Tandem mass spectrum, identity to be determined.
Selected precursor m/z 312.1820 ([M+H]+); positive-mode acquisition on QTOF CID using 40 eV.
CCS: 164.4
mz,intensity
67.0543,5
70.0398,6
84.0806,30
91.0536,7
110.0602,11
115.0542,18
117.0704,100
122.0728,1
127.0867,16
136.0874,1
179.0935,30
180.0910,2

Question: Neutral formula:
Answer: C17H21N5O
Question: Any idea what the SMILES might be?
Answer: O=C(NC1CCc2ccccc21)N1CCC(n2cncn2)CC1
